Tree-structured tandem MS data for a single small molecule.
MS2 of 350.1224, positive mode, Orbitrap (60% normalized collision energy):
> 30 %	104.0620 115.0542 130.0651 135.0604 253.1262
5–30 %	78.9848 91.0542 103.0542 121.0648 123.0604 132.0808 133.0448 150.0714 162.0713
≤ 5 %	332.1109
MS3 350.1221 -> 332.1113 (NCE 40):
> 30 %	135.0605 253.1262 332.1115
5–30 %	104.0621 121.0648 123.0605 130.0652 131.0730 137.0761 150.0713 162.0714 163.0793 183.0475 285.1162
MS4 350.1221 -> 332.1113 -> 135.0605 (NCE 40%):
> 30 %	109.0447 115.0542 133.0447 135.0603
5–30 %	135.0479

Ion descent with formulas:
C18H21FNO3S+ -(H2O)-> C18H19FNO2S+ -(C9H11NO2S)-> C9H8F+
1. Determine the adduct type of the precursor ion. [M+H]+
2. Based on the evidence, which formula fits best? C18H20FNO3S
3. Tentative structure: CS(=O)(=O)c1ccc(C(O)CN2CCc3ccc(F)cc3C2)cc1
